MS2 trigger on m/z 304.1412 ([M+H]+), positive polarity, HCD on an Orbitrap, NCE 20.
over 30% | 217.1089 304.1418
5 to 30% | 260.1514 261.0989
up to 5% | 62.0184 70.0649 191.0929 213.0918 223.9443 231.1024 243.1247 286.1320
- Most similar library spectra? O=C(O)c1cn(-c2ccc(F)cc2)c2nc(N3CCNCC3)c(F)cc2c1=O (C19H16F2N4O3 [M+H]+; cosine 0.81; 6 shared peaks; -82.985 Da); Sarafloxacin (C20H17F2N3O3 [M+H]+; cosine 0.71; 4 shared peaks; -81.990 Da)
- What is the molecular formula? C14H17N5O3
- Precursor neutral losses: CO2 (carbon dioxide) to 260.1514
- 2D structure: CCn1cc(C(=O)O)c(=O)c2cnc(N3CCNCC3)nc21
- Identified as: pipemidic acid
